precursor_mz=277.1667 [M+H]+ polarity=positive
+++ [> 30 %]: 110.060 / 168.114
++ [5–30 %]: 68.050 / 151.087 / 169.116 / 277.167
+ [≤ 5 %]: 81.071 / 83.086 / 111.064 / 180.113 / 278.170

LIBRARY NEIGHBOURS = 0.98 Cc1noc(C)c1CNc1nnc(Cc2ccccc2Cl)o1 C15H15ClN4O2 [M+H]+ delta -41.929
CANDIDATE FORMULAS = C11H21FN4O3 (-1.3 ppm), C14H20N4O2 (+2.9 ppm), C13H25ClN2O2 (-3.7 ppm), C9H21ClN8 (+6.0 ppm); 9 CHNOPSFCl formulas within 10 ppm
FORMULA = C14H20N4O2
FRAGMENTS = 168.114 C8H14N3O+; 151.087 C8H11N2O+; 110.060 C6H8NO+; 68.050 C4H6N+
SMILES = Cc1noc(C)c1CNc1nnc(C2CCCCC2)o1
INSTRUMENT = Bruker timsTOF Pro 2
COLLISION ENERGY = stepped 20/40/60 eV
CCS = 170.2
